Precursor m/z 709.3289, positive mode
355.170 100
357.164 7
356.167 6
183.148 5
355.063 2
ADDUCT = [2M+H]+
FORMULA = C17H26N2O4S
FRAGMENTS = 183.148 C10H19N2O+
NAME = 3-(4-methoxybenzenesulfonyl)-2-methyl-N-[2-(pyrrolidin-3-yl)ethyl]propanamide
SMILES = COc1ccc(S(=O)(=O)CC(C)C(=O)NCCC2CCNC2)cc1
INSTRUMENT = Bruker timsTOF Pro 2
COLLISION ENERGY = stepped 20/40/60 eV
CCS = 267.9
